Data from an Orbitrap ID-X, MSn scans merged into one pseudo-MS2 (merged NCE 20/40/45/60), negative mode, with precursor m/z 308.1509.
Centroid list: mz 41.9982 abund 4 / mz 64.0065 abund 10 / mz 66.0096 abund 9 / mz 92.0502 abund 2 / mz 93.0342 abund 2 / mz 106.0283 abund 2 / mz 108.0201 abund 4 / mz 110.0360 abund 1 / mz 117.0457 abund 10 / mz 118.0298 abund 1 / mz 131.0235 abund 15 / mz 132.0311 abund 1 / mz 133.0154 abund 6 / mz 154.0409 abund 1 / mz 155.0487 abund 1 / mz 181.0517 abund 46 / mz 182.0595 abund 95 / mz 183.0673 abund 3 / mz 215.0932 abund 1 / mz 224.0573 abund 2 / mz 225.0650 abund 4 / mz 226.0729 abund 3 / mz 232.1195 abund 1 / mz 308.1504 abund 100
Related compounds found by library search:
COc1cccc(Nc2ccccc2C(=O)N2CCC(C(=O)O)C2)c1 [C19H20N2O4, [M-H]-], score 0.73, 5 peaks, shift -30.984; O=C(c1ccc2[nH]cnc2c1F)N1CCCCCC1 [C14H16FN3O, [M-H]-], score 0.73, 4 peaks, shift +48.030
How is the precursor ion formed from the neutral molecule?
[M-H]-
Candidate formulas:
C17H27NS2 (-1.0 ppm), C9H20F5N5O (-2.0 ppm), C14H25F2NO2S (+2.5 ppm), C17H19N5O (-2.5 ppm); 11 CHNOPSFCl formulas within 5 ppm
So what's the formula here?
C17H19N5O
Main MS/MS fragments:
182.0595 C10H6N4-; 181.0517 C10H5N4-; 131.0235 C5HN5-
Structure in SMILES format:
c1ccc(Oc2nc(NC3CCCCC3)c3[nH]cnc3n2)cc1
